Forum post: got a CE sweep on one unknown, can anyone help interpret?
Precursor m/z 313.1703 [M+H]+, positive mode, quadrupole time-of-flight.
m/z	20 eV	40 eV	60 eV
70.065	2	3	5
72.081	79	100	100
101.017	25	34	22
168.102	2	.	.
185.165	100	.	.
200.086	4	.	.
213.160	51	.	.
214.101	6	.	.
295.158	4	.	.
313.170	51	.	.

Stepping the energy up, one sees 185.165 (C10H21N2O+) lose its lead to 72.081 (C4H10N+).
fragments: 213.160 C11H21N2O2+; 185.165 C10H21N2O+; 101.017 C3H5N2S+; 72.081 C4H10N+
formula: C14H24N4O2S
smiles: CC(C)CC(NC(=O)C(C)N(C)C)C(=O)Nc1nccs1
